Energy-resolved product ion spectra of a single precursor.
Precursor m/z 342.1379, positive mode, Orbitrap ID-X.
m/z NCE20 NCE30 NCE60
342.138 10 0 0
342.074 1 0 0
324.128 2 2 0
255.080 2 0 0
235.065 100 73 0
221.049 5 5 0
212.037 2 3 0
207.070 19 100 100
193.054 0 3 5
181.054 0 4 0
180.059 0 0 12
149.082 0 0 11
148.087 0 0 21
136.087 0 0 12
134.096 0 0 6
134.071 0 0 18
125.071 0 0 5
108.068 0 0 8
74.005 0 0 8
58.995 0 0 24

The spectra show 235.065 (C10H11N4OS+) as the strongest signal at low energy, with 207.070 (C9H11N4S+) taking its place at high energy.
Adduct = [M+H]+
Fragments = 235.065 C10H11N4OS+; 207.070 C9H11N4S+; 149.082 C7H9N4+; 58.995 C2H3S+
Formula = C17H19N5OS
Smiles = Cc1ccc(NC(=O)C(C)Sc2nc3nc(C)cc(C)n3n2)cc1
Name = 2-[(5,7-dimethyl[1,2,4]triazolo[1,5-a]pyrimidin-2-yl)sulfanyl]-N-(4-methylphenyl)propanamide
